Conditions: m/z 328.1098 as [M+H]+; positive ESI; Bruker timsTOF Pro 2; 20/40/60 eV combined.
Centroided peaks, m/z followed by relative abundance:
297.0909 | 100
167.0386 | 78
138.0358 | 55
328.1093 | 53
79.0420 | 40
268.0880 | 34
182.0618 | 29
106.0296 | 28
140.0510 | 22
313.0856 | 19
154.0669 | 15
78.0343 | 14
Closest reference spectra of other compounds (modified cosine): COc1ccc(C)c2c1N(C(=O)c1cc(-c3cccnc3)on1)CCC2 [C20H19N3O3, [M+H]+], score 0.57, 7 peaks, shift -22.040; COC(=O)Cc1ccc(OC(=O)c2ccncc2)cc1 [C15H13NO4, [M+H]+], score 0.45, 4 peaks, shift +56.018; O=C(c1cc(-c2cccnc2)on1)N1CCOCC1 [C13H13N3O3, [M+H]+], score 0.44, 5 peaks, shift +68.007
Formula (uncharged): C17H14FN3O3
What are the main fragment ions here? 297.0909 C16H12FN3O2+, 268.0880 C15H11FN3O+, 167.0386 C8H6FNO2+, 138.0358 C7H5FNO+, 79.0420 C5H5N+
How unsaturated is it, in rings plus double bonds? 12
Resolved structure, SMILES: CN(C(=O)c1cc(-c2cccnc2)on1)c1ccc(F)cc1OC
Any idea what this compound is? N-(4-fluoro-2-methoxyphenyl)-N-methyl-5-(pyridin-3-yl)-1,2-oxazole-3-carboxamide
